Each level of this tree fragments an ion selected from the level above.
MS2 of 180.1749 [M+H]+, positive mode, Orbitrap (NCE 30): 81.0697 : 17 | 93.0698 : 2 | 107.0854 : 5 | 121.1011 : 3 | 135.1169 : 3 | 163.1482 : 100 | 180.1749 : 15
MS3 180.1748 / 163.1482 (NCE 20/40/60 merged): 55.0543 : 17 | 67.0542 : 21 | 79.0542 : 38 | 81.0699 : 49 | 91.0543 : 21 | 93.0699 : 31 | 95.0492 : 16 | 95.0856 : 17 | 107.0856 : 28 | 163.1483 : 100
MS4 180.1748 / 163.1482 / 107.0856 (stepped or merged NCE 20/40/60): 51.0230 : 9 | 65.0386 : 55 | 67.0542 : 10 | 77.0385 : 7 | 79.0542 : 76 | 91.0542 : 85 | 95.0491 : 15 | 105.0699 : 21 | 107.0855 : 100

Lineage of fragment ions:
C12H22N+, minus H3N gives C12H19+, minus C4H8 gives C8H11+
Q: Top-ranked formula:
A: C12H21N
Q: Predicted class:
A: Amines
Q: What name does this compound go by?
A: rimantadine
Q: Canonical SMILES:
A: CC(N)C12CC3CC(CC(C3)C1)C2
